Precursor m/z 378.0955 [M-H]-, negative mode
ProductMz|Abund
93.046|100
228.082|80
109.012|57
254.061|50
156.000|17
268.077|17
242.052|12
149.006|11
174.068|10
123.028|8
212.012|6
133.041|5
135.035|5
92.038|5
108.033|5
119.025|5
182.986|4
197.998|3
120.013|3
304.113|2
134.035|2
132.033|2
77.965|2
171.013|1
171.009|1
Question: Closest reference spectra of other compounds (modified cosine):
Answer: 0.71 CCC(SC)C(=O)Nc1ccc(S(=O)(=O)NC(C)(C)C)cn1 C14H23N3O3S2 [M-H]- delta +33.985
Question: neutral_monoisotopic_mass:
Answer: 379.1024
Question: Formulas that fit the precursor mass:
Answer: C17H21N3O3S2 (+0.9 ppm), C16H17N3O8 (+3.2 ppm), C10H15F6N7S (+3.7 ppm), C10H21F3N5O3PS (-7.1 ppm); 131 CHNOPSFCl formulas within 10 ppm
Question: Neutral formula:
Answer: C17H21N3O3S2
Question: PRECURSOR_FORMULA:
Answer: C17H20N3O3S2-
Question: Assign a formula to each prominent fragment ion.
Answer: 268.077 C11H14N3O3S-; 254.061 C10H12N3O3S-; 242.052 C13H10N2OS-; 156.000 C5H4N2O2S-; 149.006 C8H5OS-; 123.028 C7H7S-; 109.012 C6H5S-; 93.046 C5H5N2-
Question: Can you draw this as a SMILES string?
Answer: CC(C)(C)NS(=O)(=O)c1ccc(NC(=O)CSc2ccccc2)nc1
Question: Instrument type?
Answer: Bruker timsTOF Pro 2
Question: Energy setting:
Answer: 40 eV
Question: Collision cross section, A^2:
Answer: 195.3
